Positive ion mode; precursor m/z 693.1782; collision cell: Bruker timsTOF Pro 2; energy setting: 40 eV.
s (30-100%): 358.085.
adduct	[2M+Na]+
neutral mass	335.0940
formula	C15H17N3O4S
precursor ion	C30H34N6NaO8S2+
